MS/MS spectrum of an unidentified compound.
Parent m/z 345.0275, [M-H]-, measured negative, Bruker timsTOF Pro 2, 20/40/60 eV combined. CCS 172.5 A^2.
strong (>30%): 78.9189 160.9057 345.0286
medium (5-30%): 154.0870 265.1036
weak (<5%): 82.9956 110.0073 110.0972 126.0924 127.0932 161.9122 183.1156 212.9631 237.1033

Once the [M-H]- adduct is accounted for, M = 345.0275 + 1.0073 = 346.0348 Da.
Allowing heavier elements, C13H19BrN2O2S fits at -0.8 ppm (RDBE 5).
Annotated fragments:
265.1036 C13H17N2O2S-, loss of hydrogen bromide (BrH)
160.9057 C4H2BrS-, loss of C9H16N2O2
154.0870 C8H12NO2-, loss of C5H6BrNS
110.0972 C7H12N-, loss of C6H6BrNO2S
82.9956 C4H3S-, loss of C9H15BrN2O2
78.9189 Br-, loss of C13H18N2O2S; bromide
Top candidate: N-[(3-bromothiophen-2-yl)methyl]-2-(2-hydroxyethyl)piperidine-1-carboxamide, C13H19BrN2O2S, SMILES O=C(NCc1sccc1Br)N1CCCCC1CCO
